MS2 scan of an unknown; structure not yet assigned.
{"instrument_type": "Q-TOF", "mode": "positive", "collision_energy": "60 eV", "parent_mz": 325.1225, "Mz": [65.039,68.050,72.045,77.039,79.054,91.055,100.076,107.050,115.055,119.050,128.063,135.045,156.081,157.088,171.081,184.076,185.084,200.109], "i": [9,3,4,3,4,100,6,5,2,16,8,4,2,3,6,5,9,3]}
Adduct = [M+H]+
Formula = C15H20N2O4S
Smiles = CN(C)C(=O)C1CCN(S(=O)(=O)c2cccc3c2OCC3)C1
Name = 1-(2,3-dihydro-1-benzofuran-7-sulfonyl)-N,N-dimethylpyrrolidine-3-carboxamide
